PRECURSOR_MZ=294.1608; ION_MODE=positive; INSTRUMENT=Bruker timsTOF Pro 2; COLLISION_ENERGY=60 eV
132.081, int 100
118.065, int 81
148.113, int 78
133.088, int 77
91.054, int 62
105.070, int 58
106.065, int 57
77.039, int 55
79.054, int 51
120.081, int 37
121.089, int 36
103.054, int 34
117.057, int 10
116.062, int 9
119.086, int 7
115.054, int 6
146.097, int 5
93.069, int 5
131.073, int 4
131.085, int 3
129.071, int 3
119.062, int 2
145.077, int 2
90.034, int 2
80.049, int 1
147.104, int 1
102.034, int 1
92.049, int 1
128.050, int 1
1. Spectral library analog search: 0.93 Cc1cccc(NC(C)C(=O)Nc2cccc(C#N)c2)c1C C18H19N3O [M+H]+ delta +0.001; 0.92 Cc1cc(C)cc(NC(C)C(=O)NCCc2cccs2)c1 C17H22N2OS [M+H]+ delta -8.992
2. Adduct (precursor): [M+H]+
3. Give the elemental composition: C18H19N3O
4. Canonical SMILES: Cc1cc(C)cc(NC(C)C(=O)Nc2cccc(C#N)c2)c1
